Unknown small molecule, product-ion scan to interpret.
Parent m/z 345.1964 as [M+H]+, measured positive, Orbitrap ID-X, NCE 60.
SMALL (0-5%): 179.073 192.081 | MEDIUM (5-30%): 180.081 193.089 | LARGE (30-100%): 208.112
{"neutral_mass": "344.1889", "precursor_ion": "C23H25N2O+", "fragments": "208.112 C15H14N+, 193.089 C14H11N+, 180.081 C13H10N+", "formula": "C23H24N2O", "rdbe": "13", "groups": "methoxy; secondary amine; benzene ring; indole", "name": "HLCL-61", "smiles": "CCn1c2ccccc2c2cc(CNCc3ccccc3OC)ccc21"}
